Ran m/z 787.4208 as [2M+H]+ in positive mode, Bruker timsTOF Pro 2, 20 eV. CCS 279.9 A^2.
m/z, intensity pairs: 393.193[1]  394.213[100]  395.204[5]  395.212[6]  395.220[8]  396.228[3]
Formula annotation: C23H27N3O3. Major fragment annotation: 394.213 C23H28N3O3+. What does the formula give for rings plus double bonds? 12.
